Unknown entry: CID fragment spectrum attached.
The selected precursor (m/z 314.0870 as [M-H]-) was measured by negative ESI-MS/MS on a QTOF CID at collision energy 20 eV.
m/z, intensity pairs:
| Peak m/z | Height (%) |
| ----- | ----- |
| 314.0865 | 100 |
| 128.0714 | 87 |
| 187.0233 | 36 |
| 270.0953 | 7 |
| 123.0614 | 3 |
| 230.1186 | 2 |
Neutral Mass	315.0941
Precursor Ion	C14H17FNO4S-
Fragments	270.0953 C13H17FNO2S-; 187.0233 C8H8FO2S-; 128.0714 C6H10NO2-
Neutral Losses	CO2 (carbon dioxide) to 270.0953
Formula	C14H18FNO4S
Rdbe	6
Groups	carboxylic acid; sulfonamide; benzene ring; piperidine; aryl fluoride
Smiles	Cc1ccc(CS(=O)(=O)N2CCCCC2C(=O)O)c(F)c1
